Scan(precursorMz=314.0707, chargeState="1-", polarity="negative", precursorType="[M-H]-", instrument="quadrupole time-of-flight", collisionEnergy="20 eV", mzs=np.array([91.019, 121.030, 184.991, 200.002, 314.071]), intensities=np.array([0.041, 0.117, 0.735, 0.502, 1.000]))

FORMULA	C13H17NO6S
SMILES	CC(C)CC(NS(=O)(=O)c1cccc2c1OCO2)C(=O)O
NAME	(2R)-2-(1,3-dioxaindane-4-sulfonamido)-4-methylpentanoic acid
